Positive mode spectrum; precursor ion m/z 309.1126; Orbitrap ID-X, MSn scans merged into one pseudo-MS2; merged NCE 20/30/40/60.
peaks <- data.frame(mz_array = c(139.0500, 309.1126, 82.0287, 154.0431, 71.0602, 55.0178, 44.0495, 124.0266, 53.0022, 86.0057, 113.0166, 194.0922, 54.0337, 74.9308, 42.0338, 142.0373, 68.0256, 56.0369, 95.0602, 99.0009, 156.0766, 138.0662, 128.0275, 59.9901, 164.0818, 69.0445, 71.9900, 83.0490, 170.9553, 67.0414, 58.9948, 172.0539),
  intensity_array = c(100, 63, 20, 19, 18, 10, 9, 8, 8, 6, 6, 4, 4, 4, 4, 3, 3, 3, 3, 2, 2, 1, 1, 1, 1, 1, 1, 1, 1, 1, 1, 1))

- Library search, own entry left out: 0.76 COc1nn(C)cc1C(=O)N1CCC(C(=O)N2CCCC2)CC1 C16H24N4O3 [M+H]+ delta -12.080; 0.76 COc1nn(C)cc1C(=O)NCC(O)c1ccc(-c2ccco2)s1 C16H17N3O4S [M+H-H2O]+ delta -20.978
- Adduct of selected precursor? [M+H]+
- Formula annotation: C12H16N6O2S
- Write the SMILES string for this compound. COc1nn(C)cc1C(=O)NC1CN(c2nnc(C)s2)C1
